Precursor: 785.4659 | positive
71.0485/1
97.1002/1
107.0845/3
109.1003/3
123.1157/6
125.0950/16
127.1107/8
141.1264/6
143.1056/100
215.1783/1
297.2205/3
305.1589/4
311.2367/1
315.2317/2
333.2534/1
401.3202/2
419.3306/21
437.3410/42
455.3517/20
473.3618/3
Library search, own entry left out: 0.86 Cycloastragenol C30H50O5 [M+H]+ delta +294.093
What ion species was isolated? [M+H]+
What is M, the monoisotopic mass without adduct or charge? 784.4609
Suggest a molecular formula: C41H68O14
Report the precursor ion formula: C41H69O14+
Q: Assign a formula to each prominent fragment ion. 437.3410 C30H45O2+; 419.3306 C30H43O+; 143.1056 C8H15O2+
Double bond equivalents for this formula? 8
Compound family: Lipids and lipid-like molecules > Steroids and steroid derivatives
Q: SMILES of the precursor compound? CC(C)(OC1OC(CO)C(O)C(O)C1O)C1CCC(C)(C2C(O)CC3(C)C4CC(O)C5C(C)(C)C(OC6OCC(O)C(O)C6O)CCC56CC46CCC23C)O1
Proposed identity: Isoastragaloside IV
MS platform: Orbitrap ID-X
Which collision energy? 20% (normalized)
